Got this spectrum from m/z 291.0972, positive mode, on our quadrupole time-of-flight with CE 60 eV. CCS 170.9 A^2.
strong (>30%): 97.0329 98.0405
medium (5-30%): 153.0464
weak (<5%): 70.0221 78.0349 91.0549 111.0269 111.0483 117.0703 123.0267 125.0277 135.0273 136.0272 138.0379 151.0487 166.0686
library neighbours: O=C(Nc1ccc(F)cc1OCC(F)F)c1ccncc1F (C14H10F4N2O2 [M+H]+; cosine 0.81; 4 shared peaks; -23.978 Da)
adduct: [M+H]+
candidate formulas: C14H20ClFOS (-2.8 ppm), C15H15FN2OS (+3.5 ppm), C11H15FN2O6 (-5.1 ppm), C17H13F3O (-6.6 ppm), C18H14N2S (+7.4 ppm); 44 CHNOPSFCl formulas within 10 ppm
formula: C15H15FN2OS
precursor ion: C15H16FN2OS+
smiles: CCC1c2ccsc2CCN1C(=O)c1ccncc1F
